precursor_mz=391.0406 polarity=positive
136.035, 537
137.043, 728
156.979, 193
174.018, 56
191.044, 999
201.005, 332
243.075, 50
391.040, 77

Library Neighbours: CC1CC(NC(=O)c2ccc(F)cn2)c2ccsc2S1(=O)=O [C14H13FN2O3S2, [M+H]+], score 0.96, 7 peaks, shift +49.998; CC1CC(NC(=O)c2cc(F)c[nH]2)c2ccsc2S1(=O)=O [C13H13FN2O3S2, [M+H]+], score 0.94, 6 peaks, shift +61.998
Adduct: [M+H]+
Neutral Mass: 390.0320
Formula: C15H13F3N2O3S2
Precursor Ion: C15H14F3N2O3S2+
Smiles: CC1CC(NC(=O)c2ccc(C(F)(F)F)cn2)c2ccsc2S1(=O)=O
Instrument: Bruker timsTOF Pro 2
Collision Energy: 20 eV
Ccs: 182.9
